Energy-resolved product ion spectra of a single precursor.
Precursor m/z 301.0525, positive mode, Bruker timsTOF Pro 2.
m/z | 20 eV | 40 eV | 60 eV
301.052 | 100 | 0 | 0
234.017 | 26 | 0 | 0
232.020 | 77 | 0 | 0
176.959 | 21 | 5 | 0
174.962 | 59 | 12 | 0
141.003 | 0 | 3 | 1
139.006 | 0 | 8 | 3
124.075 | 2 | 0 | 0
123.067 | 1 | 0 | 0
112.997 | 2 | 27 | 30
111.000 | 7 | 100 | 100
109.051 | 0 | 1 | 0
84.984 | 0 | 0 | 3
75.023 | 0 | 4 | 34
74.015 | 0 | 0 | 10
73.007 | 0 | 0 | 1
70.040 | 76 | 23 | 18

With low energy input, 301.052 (C11H14ClN4O2S+) is the prominent product ion; with high energy input, 111.000 (C6H4Cl+) is.
1. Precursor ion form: [M+H]+
2. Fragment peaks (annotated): 232.020 C9H11ClNO2S+, 174.962 C6H4ClO2S+, 111.000 C6H4Cl+, 75.023 C6H3+, 70.040 C2H4N3+
3. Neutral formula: C11H13ClN4O2S
4. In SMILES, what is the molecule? CC(Cn1cncn1)NS(=O)(=O)c1ccc(Cl)cc1
5. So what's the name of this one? 4-chloro-N-[1-(1H-1,2,4-triazol-1-yl)propan-2-yl]benzene-1-sulfonamide
